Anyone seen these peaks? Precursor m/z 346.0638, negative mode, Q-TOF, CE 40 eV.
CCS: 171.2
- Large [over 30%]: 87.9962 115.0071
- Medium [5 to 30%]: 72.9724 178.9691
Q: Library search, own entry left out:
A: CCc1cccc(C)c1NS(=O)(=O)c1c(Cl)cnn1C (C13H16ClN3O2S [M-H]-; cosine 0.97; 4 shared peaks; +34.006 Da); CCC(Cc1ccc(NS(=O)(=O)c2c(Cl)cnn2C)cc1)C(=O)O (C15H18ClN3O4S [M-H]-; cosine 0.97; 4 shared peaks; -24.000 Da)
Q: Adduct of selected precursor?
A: [M-H]-
Q: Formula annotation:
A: C13H18ClN3O4S
Q: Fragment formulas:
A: 178.9691 C4H4ClN2O2S-
Q: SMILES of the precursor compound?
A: O=S(=O)(c1c(Cl)cnn1C)N1C(C(=O)O)CC2CCCCC21
